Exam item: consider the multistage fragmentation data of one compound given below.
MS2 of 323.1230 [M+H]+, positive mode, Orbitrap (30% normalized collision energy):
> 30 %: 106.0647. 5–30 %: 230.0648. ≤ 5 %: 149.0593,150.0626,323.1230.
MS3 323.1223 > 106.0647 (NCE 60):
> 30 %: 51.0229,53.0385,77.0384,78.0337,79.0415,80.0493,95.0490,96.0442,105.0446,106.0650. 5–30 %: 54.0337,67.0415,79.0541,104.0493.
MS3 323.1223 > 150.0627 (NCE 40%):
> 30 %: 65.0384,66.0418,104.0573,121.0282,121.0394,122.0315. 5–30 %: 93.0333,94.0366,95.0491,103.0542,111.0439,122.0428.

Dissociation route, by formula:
C14H14F3N6+ -(C7H6F3N5)-> C7H8N+
{"formula": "C14H13F3N6", "smiles": "CN(CCc1ccncc1)c1ccc2nnc(C(F)(F)F)n2n1"}
